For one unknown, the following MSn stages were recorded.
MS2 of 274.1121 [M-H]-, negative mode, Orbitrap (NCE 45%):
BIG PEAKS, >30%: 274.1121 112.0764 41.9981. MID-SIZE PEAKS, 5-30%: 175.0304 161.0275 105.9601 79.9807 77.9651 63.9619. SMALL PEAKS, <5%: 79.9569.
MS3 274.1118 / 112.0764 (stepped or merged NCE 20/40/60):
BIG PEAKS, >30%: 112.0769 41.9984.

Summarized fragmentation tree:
C12H20NO4S-, minus C6H10O3S gives C6H10NO-
Question: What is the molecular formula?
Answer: C12H21NO4S
Question: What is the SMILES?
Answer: O=C(NS(=O)(=O)CC1CCCCO1)C1CCCC1
